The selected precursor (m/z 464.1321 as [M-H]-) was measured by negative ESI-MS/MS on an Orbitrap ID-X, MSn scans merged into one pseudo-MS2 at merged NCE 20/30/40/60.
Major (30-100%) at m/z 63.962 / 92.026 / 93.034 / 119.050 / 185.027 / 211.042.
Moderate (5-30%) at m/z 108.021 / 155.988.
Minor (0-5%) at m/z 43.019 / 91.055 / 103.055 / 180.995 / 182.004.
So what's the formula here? C21H27N3O5S2
Report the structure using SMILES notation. CCOc1ccc(S(=O)(=O)C2CS(=O)(=O)CC2N2CCN(c3ccccn3)CC2)cc1
